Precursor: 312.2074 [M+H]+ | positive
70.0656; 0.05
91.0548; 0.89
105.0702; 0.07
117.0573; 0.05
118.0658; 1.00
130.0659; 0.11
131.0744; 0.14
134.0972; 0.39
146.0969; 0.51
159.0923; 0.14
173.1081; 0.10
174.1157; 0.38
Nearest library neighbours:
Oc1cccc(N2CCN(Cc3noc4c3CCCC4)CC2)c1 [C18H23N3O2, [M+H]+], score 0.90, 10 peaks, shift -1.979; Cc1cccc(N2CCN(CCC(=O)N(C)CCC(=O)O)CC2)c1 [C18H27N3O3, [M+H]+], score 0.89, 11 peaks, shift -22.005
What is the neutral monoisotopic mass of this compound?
311.1998
Candidate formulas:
C19H25N3O (+1.2 ppm), C17H30NO2P (-4.2 ppm), C9H26FN9S (-4.7 ppm), C13H30ClN3O3 (+8.2 ppm); 16 CHNOPSFCl formulas within 10 ppm
Neutral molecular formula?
C19H25N3O
Main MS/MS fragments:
174.1157 C11H14N2+; 159.0923 C10H11N2+; 146.0969 C10H12N+; 134.0972 C9H12N+; 131.0744 C9H9N+; 130.0659 C9H8N+; 118.0658 C8H8N+; 91.0548 C7H7+
Count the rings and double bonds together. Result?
9
Proposed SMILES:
Cc1cccc(N2CCN(Cc3noc4c3CCCC4)CC2)c1
Compound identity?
3-{[4-(3-methylphenyl)piperazin-1-yl]methyl}-4,5,6,7-tetrahydro-1,2-benzoxazole
Which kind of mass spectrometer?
Bruker timsTOF Pro 2
Energy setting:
60 eV
CCS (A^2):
180.4
